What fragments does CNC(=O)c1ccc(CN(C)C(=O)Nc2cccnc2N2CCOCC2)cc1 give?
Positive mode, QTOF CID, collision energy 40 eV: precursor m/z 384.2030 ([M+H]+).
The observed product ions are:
120.0560 -> 13
120.0812 -> 19
134.0715 -> 6
136.0517 -> 3
148.0762 -> 28
162.0667 -> 65
179.1172 -> 2
206.0931 -> 100
